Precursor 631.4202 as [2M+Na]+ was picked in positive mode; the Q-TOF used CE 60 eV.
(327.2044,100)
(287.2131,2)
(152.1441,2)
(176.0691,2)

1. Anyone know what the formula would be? C18H28N2O2
2. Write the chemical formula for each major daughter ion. 327.2044 C18H28N2NaO2+
3. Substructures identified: amide; alcohol; pyrrolidine
4. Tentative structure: CC(C)n1cccc1C(=O)N1CCCC1C1CCCCC1O
5. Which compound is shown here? 2-{1-[1-(propan-2-yl)-1H-pyrrole-2-carbonyl]pyrrolidin-2-yl}cyclohexan-1-ol
